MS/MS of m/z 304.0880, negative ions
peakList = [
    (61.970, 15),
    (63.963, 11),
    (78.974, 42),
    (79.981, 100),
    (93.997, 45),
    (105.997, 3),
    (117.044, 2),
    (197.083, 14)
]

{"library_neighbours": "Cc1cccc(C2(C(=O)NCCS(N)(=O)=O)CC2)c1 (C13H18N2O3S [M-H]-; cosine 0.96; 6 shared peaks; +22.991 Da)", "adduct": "[M-H]-", "candidate_formulas": "C13H12F5N3 (+0.5 ppm), C7H14F3N5O5 (+1.9 ppm), C13H15N5O2S (+2.1 ppm), C9H15N5O7 (-6.1 ppm), C8H15F4N5OS (+6.3 ppm); 48 CHNOPSFCl formulas within 10 ppm", "formula": "C13H15N5O2S", "precursor_ion": "C13H14N5O2S-", "fragments": "197.083 C11H9N4-; 93.997 CH4NO2S-; 79.981 H2NO2S-; 78.974 HNO2S-; 61.970 NOS-", "smiles": "Cc1cc2nc(NCCS(N)(=O)=O)c3ccccc3n2n1", "instrument": "Bruker timsTOF Pro 2", "collision_energy": "40 eV", "ccs": "173.1"}
